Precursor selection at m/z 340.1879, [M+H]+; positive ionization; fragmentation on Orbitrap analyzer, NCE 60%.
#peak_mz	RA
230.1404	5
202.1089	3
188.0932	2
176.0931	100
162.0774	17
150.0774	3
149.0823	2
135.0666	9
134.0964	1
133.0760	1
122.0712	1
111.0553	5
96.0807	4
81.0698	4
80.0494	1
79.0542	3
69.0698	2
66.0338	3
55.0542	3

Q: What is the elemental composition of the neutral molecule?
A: C17H21N7O
Q: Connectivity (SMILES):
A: Cc1cnc(OCC2CCCN(c3ccc4nnc(C)n4n3)C2)nc1
